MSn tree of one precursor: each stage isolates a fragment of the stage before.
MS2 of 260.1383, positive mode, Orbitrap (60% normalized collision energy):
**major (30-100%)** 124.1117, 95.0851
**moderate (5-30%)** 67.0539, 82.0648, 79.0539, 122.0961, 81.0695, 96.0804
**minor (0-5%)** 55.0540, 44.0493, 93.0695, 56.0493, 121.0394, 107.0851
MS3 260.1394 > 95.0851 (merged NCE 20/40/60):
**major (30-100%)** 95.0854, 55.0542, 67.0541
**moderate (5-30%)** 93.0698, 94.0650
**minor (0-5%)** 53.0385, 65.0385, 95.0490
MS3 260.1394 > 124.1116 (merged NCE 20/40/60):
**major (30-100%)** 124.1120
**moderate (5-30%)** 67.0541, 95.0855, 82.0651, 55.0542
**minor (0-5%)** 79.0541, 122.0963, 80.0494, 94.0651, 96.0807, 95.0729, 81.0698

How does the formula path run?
C14H18N3O2+ -(C7H7N3O2)-> C7H11+
C14H18N3O2+ -(C6H4N2O2)-> C8H14N+
1. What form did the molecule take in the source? [M+H]+
2. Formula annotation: C14H17N3O2
3. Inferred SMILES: c1cc(-c2noc(C34CCCCC3NCC4)n2)co1
